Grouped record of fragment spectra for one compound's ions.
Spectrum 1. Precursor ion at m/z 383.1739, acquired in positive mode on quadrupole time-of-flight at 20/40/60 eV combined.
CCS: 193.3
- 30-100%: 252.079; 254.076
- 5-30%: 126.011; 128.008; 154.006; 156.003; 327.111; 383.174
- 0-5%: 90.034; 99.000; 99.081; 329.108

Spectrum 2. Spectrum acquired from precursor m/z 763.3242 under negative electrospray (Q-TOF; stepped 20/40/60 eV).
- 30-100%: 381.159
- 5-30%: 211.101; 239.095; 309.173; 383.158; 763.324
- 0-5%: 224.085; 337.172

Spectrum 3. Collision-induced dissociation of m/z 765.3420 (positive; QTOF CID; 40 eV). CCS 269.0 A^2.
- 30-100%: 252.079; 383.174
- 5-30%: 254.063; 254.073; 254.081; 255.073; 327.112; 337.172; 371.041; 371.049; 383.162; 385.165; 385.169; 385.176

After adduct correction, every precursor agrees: 382.1666 from 383.1739 as [M+H]+; 382.1657 from 763.3242 as [2M-H]-; 382.1674 from 765.3420 as [2M+H]+.
formula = C19H27ClN2O4
fragments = from the [2M-H]- precursor, 381.159 C19H26ClN2O4-; 309.173 C17H26ClN2O-; 239.095 C12H16ClN2O-; 224.085 C12H15ClNO-; 211.101 C11H16ClN2-
smiles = CCC(C)N(CC(=O)O)C(=O)c1cc(NC(=O)CC(C)(C)C)ccc1Cl
